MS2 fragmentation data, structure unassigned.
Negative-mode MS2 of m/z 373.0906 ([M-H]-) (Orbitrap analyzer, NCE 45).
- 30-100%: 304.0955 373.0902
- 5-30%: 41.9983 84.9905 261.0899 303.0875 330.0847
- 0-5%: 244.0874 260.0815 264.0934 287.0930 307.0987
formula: C18H13F3N4O2
groups: amide; aniline nitrogen; benzene ring; pyrimidine; trifluoromethyl
name: GNF-2
smiles: FC(F)(F)Oc1ccc(Nc2cc(-c3cccc(C(N)=O)c3)ncn2)cc1
